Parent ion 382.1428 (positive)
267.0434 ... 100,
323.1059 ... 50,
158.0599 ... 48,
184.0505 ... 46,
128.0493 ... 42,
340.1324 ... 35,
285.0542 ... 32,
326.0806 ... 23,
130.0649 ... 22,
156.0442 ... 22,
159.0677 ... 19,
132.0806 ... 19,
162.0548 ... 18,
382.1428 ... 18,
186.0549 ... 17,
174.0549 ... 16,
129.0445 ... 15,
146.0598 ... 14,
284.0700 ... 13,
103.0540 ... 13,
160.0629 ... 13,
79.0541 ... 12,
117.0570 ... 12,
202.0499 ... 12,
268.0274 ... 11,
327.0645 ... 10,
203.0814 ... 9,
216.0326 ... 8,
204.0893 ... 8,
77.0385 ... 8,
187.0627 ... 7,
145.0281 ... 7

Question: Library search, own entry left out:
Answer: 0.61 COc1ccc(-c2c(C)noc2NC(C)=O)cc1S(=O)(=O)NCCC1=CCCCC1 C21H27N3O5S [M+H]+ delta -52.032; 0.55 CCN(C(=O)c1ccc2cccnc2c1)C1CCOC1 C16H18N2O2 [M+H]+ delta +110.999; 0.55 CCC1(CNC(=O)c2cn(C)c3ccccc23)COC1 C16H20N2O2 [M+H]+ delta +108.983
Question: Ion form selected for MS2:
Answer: [M+H]+
Question: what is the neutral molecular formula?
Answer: C17H23N3O5S
Question: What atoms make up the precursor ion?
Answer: C17H24N3O5S+
Question: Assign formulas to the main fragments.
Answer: 340.1324 C15H22N3O4S+, 326.0806 C13H16N3O5S+, 323.1059 C15H19N2O4S+, 267.0434 C11H11N2O4S+, 186.0549 C11H8NO2+, 159.0677 C10H9NO+, 158.0599 C10H8NO+, 156.0442 C10H6NO+
Question: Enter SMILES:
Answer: COc1ccc(-c2c(C)noc2NC(C)=O)cc1S(=O)(=O)NC(C)(C)C
Question: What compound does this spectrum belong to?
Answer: N-{4-[3-(TERT-BUTYLSULFAMOYL)-4-METHOXYPHENYL]-3-METHYL-1,2-OXAZOL-5-YL}ACETAMIDE
Question: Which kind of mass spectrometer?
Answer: Orbitrap ID-X, MSn scans merged into one pseudo-MS2
Question: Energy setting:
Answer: merged NCE 15/20/40/60
